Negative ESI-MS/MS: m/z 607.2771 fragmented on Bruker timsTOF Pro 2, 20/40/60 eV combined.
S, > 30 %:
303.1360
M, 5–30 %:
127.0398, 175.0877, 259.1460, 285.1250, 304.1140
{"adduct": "[2M-H]-", "neutral_mass": "304.1423", "formula": "C16H20N2O4", "fragments": "303.1360 C16H19N2O4-; 285.1250 C16H17N2O3-; 259.1460 C15H19N2O2-; 175.0877 C10H11N2O-; 127.0398 C6H7O3-", "groups": "carboxylic acid, amide, lactam, benzene ring", "smiles": "N(C(=O)CC(C)(C)C(=O)O)c1cccc(N2CCCC2=O)c1"}
